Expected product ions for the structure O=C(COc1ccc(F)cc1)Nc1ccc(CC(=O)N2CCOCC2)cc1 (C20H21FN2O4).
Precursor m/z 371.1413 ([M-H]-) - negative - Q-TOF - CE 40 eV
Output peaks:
91.0196 0.021 | 111.0256 1.000 "C6H4FO-" | 199.0802 0.087 "C13H10FN-" | 220.0980 0.085 | 313.1359 0.322 "C18H18FN2O2-"
